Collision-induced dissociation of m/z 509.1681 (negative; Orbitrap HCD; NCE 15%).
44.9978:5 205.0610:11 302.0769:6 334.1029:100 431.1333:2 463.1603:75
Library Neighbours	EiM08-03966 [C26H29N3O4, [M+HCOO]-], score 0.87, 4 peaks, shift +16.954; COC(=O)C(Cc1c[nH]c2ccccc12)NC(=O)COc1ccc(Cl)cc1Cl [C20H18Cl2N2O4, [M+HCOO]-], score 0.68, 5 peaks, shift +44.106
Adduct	[M+HCOO]-
Candidate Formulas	C24H24N4O6 (+0.7 ppm), C17H30ClN6O5P (-1.0 ppm), C14H22F2N10O6 (+1.5 ppm), C19H25ClN8O4 (+2.5 ppm), C18H25F4N6O2P (-3.0 ppm); 137 CHNOPSFCl formulas within 5 ppm
Formula	C24H24N4O6
Fragments	463.1603 C24H23N4O6-; 334.1029 C15H16N3O6-; 205.0610 C10H9N2O3-
Neutral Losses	CH2O2 (formic acid from the adduct) to 463.1603
Class	Organic acids and derivatives > Carboxylic acids and derivatives
Smiles	COC(=O)C(Cc1c[nH]c2ccccc12)NC(=O)Cn1cnc2cc(OC)c(OC)cc2c1=O
